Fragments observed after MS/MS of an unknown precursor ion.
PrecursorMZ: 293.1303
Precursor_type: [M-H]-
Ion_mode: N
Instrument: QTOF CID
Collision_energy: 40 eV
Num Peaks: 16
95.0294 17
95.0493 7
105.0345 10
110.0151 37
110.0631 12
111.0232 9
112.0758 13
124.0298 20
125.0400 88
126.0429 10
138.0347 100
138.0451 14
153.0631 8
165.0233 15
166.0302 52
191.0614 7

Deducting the [M-H]- adduct from the precursor gives 293.1303 + 1.0073 = 294.1376 Da.
Candidate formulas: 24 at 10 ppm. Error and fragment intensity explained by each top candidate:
C11H18N8S +0.2 ppm, 91%
C15H19FN2O3 -1.3 ppm, 95%
C18H18N2O2 +2.5 ppm, 88%
C8H19FN8OS -3.7 ppm, 92%
Coverage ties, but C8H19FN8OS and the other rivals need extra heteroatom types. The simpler C15H19FN2O3 is right (-1.3 ppm; RDBE 7).
Candidate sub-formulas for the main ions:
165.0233 C8H4FNO2-, loss of C7H14NO
138.0347 C10H4N-, loss of C5H14FNO3
112.0758 C6H10NO-, loss of C9H8FNO2
105.0345 C7H5O-, loss of C8H13FN2O2
95.0294 C6H4F-, loss of C9H14N2O3
Candidate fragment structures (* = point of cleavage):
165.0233 *Oc1cc(F)cc(CNC(*)=O)c1
112.0758 *C1CC(C)CC(=O)N1
105.0345 *c1cc(*)cc(OC)c1
95.0294 *c1cc(*)cc(F)c1
Here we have (2S,4S)-N-[(3-fluoro-5-methoxyphenyl)methyl]-4-methyl-6-oxopiperidine-2-carboxamide, C15H19FN2O3, whose SMILES is COc1cc(F)cc(CNC(=O)C2CC(C)CC(=O)N2)c1.
